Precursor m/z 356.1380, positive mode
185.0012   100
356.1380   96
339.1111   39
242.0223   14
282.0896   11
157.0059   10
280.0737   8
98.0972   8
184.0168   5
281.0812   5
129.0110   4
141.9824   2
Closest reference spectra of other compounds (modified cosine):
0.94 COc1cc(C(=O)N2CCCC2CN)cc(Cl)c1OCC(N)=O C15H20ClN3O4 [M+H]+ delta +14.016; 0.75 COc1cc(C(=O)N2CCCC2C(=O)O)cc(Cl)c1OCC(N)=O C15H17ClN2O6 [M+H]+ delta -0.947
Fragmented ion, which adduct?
[M+H]+
What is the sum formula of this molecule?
C16H22ClN3O4
Peak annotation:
339.1111 C16H20ClN2O4+; 242.0223 C10H9ClNO4+; 185.0012 C8H6ClO3+
Top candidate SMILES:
COc1cc(C(=O)N2CCCCC2CN)cc(Cl)c1OCC(N)=O
Instrument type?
Bruker timsTOF Pro 2
Which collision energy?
20/40/60 eV combined
CCS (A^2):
193.4
